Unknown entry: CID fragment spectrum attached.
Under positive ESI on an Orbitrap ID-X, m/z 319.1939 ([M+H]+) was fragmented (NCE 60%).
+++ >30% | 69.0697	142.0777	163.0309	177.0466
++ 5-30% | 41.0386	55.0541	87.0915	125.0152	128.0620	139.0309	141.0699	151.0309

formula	C19H27ClN2
groups	secondary amine, tertiary amine, benzene ring, piperazine, aryl chloride
smiles	C1(c2ccc(Cl)cc2)=C(CN2CCNCC2)CCC(C)(C)C1
